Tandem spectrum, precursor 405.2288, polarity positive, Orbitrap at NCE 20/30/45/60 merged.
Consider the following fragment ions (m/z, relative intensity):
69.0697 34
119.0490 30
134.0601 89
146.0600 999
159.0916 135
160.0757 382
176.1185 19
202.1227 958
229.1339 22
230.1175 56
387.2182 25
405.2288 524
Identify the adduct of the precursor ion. [M+H]+. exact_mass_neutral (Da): 404.2212. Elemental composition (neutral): C24H28N4O2. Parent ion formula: C24H29N4O2+. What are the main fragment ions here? 202.1227 C13H16NO+; 160.0757 C10H10NO+; 146.0600 C9H8NO+. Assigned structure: CC(C)CC(C(=O)NCCCc1nc2ccccc2[nH]1)N1Cc2ccccc2C1=O.
